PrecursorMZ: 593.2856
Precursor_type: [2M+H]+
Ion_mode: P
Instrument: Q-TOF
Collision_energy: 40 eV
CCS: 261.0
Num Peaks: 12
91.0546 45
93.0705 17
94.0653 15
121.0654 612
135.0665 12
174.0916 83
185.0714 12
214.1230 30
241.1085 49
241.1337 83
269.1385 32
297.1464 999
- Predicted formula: C15H16N6O
- What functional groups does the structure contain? methoxy; benzene ring
- Give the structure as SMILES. COc1ccccc1CN(c1ccc2nnnn2n1)C1CC1
